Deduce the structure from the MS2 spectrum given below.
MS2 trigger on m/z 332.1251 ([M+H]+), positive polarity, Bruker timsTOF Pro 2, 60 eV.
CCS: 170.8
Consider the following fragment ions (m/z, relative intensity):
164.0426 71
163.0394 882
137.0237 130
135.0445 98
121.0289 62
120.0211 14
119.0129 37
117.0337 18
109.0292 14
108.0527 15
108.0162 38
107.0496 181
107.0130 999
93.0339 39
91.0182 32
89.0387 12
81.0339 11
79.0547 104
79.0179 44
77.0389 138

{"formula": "C16H17N3O5", "smiles": "Cc1nnc(C2COCCN2C(=O)c2cccc3c2OCCO3)o1"}
